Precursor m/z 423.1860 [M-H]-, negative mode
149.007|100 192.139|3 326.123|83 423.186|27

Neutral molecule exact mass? 424.1933. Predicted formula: C23H28N4O2S. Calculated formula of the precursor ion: C23H27N4O2S-. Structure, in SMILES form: Cn1ccc(NC(=O)c2ccccc2SCC(=O)NC23CC4CC(CC(C4)C2)C3)n1. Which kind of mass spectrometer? Bruker timsTOF Pro 2. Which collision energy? 20 eV. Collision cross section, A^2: 201.9.
